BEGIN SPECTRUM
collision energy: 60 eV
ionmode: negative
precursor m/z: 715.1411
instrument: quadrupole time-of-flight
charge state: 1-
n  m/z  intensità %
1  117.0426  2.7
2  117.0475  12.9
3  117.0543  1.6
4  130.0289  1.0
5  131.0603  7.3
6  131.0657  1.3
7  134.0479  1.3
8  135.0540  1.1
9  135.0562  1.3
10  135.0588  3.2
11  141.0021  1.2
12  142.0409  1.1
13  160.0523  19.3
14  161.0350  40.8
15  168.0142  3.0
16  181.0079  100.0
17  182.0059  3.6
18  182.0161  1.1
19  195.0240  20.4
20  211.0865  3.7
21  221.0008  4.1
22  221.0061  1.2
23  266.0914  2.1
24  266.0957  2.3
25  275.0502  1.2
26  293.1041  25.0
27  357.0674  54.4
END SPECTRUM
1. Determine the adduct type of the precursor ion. [2M-H]-
2. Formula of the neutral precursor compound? C16H14N4O4S
3. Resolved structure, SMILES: NC(=O)c1ccc(NC(=O)CN2C=Nc3ccccc3S2(=O)=O)cc1
